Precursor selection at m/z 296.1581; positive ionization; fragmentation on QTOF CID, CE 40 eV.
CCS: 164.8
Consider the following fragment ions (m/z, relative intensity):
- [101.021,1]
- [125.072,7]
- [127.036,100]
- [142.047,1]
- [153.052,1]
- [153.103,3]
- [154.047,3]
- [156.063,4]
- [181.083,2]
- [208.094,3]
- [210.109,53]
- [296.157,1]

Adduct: [M+H]+
Fragments: 210.109 C12H14F2N+, 156.063 C8H8F2N+, 153.103 C8H13N2O+, 127.036 C7H5F2+, 125.072 C6H9N2O+
Formula: C15H19F2N3O
Groups: tertiary amine, urea, benzene ring, piperidine, aryl fluoride
Smiles: O=C1NCCN1C1CCN(Cc2cc(F)cc(F)c2)CC1
